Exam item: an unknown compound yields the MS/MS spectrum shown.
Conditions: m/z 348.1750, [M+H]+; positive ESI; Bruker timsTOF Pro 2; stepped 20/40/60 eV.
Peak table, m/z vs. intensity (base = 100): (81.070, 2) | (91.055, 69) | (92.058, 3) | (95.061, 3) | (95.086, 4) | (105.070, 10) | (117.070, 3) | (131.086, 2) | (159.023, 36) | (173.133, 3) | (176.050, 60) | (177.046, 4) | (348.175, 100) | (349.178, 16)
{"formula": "C18H25N3O2S", "smiles": "N(CC1(c2ccccc2)CCCCC1)S(=O)(=O)c1cn(C)c(C)n1"}
